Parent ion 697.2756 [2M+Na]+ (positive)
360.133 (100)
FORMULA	C19H19N3O3
FRAGMENTS	360.133 C19H19N3NaO3+
INSTRUMENT	Bruker timsTOF Pro 2
COLLISION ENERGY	60 eV
CCS	266.3
